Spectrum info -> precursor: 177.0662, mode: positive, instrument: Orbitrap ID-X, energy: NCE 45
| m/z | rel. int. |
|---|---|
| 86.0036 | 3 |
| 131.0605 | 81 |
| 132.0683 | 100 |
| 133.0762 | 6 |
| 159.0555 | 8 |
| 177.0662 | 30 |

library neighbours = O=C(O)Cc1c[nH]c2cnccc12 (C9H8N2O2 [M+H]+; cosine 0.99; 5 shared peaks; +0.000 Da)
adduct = [M+H]+
candidate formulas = C9H8N2O2 (+2.0 ppm), C6H9FN2O3 (-4.5 ppm)
formula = C9H8N2O2
neutral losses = H2O (water) to 159.0555; CO2 (carbon dioxide) to 133.0762; CH2O2 (formic acid (or H2O + CO)) to 131.0605
smiles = O=C(O)Cc1ccc2nc[nH]c2c1
